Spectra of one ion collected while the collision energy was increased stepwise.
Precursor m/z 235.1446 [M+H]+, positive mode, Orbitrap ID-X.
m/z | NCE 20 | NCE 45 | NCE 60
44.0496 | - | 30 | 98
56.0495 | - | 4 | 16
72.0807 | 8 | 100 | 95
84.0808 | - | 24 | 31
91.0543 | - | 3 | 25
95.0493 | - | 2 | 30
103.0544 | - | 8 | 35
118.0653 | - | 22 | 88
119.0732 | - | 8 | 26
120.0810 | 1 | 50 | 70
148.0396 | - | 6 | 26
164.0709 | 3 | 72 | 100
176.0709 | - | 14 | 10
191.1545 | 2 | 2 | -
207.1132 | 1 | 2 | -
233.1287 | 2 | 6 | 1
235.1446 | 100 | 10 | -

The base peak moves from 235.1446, C13H19N2O2+, at the lowest energy to 164.0709, C9H10NO2+, at the highest.
formula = C13H18N2O2
smiles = CCN1CCN(c2ccc(C(=O)O)cc2)CC1
name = 4-(4-ETHYLPIPERAZIN-1-YL)BENZOIC ACID
